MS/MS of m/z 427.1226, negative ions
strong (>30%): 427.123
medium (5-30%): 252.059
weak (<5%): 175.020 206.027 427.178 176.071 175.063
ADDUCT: [M-H]-
FORMULA: C24H20N4O2S
SMILES: CC(=O)Nc1ccc(C(=O)CSc2nnc(-c3ccccc3)n2-c2ccccc2)cc1
INSTRUMENT: Orbitrap ID-X
COLLISION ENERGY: 20% (normalized)
